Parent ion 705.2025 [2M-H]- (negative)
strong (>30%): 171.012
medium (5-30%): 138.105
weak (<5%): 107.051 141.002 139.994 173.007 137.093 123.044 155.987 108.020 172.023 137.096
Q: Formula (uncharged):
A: C15H19N3O5S
Q: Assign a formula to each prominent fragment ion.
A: 171.012 C7H7O3S-, 138.105 C7H12N3-, 107.051 C7H7O-
Q: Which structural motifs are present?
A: carboxylic acid, methoxy, sulfonamide, benzene ring, pyrazole
Q: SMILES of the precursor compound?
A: CCCCc1cc(NS(=O)(=O)c2ccc(OC)c(C(=O)O)c2)[nH]n1
Q: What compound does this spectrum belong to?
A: 5-[(3-butyl-1H-pyrazol-5-yl)sulfamoyl]-2-methoxybenzoic acid
Q: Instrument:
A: Bruker timsTOF Pro 2
Q: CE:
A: 60 eV
Q: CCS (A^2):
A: 244.8
